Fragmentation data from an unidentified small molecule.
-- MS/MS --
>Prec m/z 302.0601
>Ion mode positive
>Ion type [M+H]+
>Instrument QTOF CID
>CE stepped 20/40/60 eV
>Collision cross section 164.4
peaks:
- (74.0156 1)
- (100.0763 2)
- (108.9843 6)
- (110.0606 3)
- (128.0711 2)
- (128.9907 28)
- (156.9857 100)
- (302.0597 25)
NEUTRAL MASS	301.0517
PRECURSOR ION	C13H14ClFNO4+
FRAGMENTS	156.9857 C7H3ClFO+, 128.9907 C6H3ClF+, 108.9843 C6H2Cl+
FORMULA	C13H13ClFNO4
RDBE	7
GROUPS	carboxylic acid, amide, alcohol, benzene ring, piperidine, aryl fluoride, aryl chloride
SMILES	O=C(c1ccc(Cl)cc1F)N1CCC(O)(C(=O)O)CC1
NAME	1-(4-chloro-2-fluorobenzoyl)-4-hydroxypiperidine-4-carboxylic acid
